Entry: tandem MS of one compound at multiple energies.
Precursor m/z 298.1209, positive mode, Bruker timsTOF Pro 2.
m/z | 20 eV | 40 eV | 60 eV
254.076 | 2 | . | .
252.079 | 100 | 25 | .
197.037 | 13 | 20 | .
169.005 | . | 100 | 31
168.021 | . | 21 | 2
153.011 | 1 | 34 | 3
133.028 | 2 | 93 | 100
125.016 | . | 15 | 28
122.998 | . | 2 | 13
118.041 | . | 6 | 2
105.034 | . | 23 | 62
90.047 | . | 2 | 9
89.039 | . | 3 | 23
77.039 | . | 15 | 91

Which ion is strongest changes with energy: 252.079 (C13H15ClNO2+) at the low end, 133.028 (C8H5O2+) at the high end.
Adduct: [M+H]+
Fragments: 252.079 C13H15ClNO2+, 197.037 C10H10ClO2+, 169.005 C8H6ClO2+, 168.021 C8H7ClNO+, 153.011 C8H6ClO+, 133.028 C8H5O2+, 125.016 C7H6Cl+, 105.034 C7H5O+
Formula: C15H20ClNO3
Smiles: CCOC(=O)c1cc(CNC(=O)C(C)(C)C)ccc1Cl
